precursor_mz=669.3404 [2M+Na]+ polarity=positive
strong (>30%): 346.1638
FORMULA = C18H21N5O
INSTRUMENT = Bruker timsTOF Pro 2
COLLISION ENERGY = 20 eV
CCS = 262.1
